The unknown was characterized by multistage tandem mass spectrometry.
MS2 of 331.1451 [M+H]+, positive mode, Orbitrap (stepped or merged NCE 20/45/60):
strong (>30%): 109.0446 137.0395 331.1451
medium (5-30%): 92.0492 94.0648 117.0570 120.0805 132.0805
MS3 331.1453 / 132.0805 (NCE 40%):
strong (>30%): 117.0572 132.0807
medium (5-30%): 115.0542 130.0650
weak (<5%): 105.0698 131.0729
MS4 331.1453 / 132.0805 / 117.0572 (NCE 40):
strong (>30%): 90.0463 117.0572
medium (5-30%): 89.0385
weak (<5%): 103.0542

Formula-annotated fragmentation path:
C18H20FN2O3+, minus C9H10FNO3 gives C9H10N+, minus CH3 gives C8H7N+
FORMULA	C18H19FN2O3
SMILES	O=C(NCC(CO)Cc1cccnc1)C1Cc2cc(F)ccc2O1
